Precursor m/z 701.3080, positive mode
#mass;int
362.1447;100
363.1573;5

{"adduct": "[2M+Na]+", "formula": "C19H21N3O3", "instrument": "Bruker timsTOF Pro 2", "collision_energy": "20 eV"}
